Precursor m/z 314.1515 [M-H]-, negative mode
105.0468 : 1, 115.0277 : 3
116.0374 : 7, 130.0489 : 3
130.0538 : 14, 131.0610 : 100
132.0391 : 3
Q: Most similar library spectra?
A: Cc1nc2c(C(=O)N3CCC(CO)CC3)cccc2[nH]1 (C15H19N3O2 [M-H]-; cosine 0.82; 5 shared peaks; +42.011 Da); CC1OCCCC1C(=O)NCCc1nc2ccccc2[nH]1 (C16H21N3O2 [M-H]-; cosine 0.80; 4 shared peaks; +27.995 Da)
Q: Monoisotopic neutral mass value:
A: 315.1583
Q: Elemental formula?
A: C17H21N3O3
Q: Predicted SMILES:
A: Cc1ccn2cc(C(=O)NC3(CC(=O)O)CCCCC3)nc2c1
Q: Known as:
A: 2-(1-{7-methylimidazo[1,2-a]pyridine-2-amido}cyclohexyl)acetic acid
Q: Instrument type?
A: Bruker timsTOF Pro 2
Q: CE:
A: 60 eV
Q: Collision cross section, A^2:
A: 185.8
